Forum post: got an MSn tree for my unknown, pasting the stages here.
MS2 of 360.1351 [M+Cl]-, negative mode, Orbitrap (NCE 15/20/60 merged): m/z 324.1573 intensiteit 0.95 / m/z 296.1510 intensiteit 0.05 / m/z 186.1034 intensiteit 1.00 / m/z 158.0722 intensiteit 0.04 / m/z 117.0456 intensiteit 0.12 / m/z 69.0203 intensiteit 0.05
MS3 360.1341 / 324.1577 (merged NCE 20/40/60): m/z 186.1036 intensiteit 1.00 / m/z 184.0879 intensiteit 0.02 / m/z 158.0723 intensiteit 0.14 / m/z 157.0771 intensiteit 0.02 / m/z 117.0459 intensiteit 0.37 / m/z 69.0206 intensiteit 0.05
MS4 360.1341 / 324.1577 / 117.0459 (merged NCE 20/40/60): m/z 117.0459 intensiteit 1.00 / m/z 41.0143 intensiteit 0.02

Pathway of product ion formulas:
C16H19ClN7O-, minus ClH gives C16H18N7O-, minus C9H13N5O gives C7H5N2-
Elemental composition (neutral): C16H19N7O
Report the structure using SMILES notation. O=C(CCCn1cnnn1)N1CCCC1c1nc2ccccc2[nH]1
